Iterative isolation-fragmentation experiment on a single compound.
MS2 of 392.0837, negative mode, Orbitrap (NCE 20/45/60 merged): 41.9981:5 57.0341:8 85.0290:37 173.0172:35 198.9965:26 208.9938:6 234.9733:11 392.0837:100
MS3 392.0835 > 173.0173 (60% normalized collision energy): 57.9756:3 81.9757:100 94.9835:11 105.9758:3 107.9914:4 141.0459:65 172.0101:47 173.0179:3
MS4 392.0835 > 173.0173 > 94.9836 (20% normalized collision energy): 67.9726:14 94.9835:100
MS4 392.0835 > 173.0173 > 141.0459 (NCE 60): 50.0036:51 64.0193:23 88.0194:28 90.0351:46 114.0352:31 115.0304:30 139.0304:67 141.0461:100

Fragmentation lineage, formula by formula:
C18H19ClN3O3S- -(C9H14ClNO3)-> C9H5N2S- -(S)-> C9H5N2-
adduct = [M-H]-
formula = C18H20ClN3O3S
smiles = CC1CN(C(=O)Nc2cccnc2-c2ccc(Cl)s2)CC2(CCOC2)O1
